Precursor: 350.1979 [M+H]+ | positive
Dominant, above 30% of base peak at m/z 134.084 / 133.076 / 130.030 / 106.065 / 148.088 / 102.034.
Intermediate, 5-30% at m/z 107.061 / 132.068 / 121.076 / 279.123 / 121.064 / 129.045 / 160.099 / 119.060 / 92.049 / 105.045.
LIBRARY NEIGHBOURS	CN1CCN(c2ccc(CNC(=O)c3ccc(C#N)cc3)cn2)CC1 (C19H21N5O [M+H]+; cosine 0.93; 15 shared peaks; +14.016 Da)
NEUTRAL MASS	349.1903
CANDIDATE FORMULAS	C20H23N5O (+1.0 ppm), C12H24F5N5O (+1.5 ppm), C9H26ClF2N9O (-3.1 ppm), C16H31NO5S (-4.8 ppm), C20H28FNOS (+8.8 ppm); 31 CHNOPSFCl formulas within 10 ppm
FORMULA	C20H23N5O
RDBE	12
SMILES	CCN1CCN(c2ccc(CNC(=O)c3ccc(C#N)cc3)cn2)CC1
NAME	4-cyano-N-{[6-(4-ethylpiperazin-1-yl)pyridin-3-yl]methyl}benzamide
INSTRUMENT	Bruker timsTOF Pro 2
COLLISION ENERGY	60 eV
CCS	196.4
